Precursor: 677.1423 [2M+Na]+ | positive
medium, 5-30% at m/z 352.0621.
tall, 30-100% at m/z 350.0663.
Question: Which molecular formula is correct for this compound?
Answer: C15H18FNO2S2
Question: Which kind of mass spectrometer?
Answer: Bruker timsTOF Pro 2
Question: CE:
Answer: 20 eV
Question: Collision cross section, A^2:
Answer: 239.7
